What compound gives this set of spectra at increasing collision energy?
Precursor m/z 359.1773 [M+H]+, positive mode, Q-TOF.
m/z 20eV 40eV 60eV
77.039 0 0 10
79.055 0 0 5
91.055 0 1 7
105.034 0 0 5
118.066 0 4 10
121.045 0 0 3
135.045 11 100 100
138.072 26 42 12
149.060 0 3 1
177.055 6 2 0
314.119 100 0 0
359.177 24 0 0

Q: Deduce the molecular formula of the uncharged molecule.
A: C20H23FN2O3
Q: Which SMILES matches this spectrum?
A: CN(C)C(CNC(=O)CCc1ccc2c(c1)OCO2)c1cccc(F)c1
